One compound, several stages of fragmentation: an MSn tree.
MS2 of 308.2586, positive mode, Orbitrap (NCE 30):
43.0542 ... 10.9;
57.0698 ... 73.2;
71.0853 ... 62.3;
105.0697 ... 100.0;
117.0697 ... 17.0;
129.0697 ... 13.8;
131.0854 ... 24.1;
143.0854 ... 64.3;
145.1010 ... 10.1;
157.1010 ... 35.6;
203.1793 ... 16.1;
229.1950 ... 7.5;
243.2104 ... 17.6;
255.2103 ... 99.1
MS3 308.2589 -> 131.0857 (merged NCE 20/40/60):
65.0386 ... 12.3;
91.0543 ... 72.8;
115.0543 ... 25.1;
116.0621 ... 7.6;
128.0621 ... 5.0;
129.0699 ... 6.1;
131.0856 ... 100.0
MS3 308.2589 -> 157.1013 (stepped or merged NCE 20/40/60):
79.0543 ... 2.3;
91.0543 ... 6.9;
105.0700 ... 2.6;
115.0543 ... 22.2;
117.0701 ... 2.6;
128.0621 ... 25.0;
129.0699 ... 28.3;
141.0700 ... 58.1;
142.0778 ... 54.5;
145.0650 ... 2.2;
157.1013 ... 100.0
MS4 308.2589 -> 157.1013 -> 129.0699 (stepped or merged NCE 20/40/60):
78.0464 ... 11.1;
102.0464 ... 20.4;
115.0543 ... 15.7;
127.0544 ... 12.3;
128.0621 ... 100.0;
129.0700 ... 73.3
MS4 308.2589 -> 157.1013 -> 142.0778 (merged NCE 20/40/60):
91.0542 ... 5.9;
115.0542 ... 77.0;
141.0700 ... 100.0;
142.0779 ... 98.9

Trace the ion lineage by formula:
C19H34NO2+ -(C9H23NO2)-> C10H11+
C19H34NO2+ -(C7H21NO2)-> C12H13+ -(C2H4)-> C10H9+
C19H34NO2+ -(C7H21NO2)-> C12H13+ -(CH3)-> C11H10+
Question: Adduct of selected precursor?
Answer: [M+H]+
Question: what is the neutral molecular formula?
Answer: C19H33NO2
Question: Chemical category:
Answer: Organic nitrogen compounds > Organonitrogen compounds > Amines
Question: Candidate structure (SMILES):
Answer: CCCCCCCCc1ccc(CCC(N)(CO)CO)cc1
Question: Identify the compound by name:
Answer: Fingolimod
